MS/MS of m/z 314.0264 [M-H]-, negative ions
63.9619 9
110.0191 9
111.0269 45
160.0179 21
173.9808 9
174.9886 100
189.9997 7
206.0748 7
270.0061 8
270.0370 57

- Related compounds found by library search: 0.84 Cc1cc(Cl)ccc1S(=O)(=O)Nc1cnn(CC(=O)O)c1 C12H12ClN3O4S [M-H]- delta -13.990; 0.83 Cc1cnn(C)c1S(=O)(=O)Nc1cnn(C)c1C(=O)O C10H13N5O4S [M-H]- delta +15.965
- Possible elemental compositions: C12H6FN7OS (-0.6 ppm), C10H16F2NO2PS2 (+2.7 ppm), C11H13N3O4S2 (-3.4 ppm); 40 CHNOPSFCl formulas within 5 ppm
- What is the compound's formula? C11H13N3O4S2
- Assigned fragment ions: 270.0370 C10H12N3O2S2-; 189.9997 C6H8NO2S2-; 174.9886 C6H7O2S2-; 160.0179 C4H6N3O2S-; 111.0269 C6H7S-; 110.0191 C6H6S-; 63.9619 O2S-
- So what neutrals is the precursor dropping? CO2 (carbon dioxide) to 270.0370
- Rings/DBs: 7
- Structure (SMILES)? Cc1cc(S(=O)(=O)Nc2cnn(CC(=O)O)c2)c(C)s1
- Instrument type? Orbitrap ID-X
- Collision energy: NCE 30%
